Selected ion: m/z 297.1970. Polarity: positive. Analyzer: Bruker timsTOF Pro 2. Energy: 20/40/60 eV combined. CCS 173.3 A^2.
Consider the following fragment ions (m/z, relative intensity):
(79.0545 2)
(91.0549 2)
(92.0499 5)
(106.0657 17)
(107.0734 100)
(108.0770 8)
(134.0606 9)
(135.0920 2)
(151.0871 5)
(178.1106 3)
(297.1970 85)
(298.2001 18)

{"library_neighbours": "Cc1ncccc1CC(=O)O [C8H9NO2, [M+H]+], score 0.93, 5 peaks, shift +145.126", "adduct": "[M+H]+", "formula": "C19H24N2O", "fragments": "134.0606 C8H8NO+; 107.0734 C7H9N+; 106.0657 C7H8N+", "smiles": "Cc1ccc(CC(=O)NC(C)C(C)(C)c2ccccc2)cn1"}
